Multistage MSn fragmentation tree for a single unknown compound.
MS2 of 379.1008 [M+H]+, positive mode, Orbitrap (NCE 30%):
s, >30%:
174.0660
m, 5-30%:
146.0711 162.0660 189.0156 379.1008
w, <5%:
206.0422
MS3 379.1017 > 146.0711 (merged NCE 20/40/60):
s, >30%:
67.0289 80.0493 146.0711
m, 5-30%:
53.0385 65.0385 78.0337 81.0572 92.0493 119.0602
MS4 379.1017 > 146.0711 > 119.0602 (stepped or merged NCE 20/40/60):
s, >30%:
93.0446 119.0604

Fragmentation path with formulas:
C17H14F3N4O3+ -(C9H6F3NO3)-> C8H8N3+ -(CHN)-> C7H7N2+
1. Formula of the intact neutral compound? C17H13F3N4O3
2. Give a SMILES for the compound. C(=O)(c1cccc(OC(F)(F)F)c1)N1CCc2nc3cc[nH]n3c(=O)c2C1
